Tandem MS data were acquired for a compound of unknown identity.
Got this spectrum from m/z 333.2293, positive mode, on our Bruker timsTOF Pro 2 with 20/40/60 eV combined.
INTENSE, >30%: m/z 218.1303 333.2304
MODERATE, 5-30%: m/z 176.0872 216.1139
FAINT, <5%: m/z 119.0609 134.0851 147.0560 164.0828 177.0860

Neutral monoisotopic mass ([M+H]+): 333.2293 - 1.0073 = 332.2220 Da
Elemental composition C18H28N4O2 (+2.4 ppm, RDBE 7), picked from 15 formulas within 10 ppm.
With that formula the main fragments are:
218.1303 C12H16N3O+, loss of C6H13NO
216.1139 C12H14N3O+, loss of C6H15NO
These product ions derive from Cc1cc(CNC(=O)N2CCC(O)C2(C)C)cc(N2CCCC2)n1, molecular formula C18H28N4O2.
Configuration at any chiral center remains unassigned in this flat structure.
